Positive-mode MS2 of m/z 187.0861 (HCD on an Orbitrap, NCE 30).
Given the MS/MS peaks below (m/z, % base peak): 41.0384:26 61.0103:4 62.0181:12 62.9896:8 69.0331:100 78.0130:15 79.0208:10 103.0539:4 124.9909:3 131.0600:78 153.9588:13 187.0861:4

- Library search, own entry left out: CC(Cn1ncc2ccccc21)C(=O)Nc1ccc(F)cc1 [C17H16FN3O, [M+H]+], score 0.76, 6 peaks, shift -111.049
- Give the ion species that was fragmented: [M+H-H2O]+
- Candidate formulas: C6H13ClN6 (+1.8 ppm), C11H12N2O2 (-2.4 ppm), C6H12F4N2O (+4.0 ppm)
- Molecular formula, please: C11H12N2O2
- Groups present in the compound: carboxylic acid, benzene ring, pyrazole
- Predicted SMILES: CC(Cn1ncc2ccccc21)C(=O)O
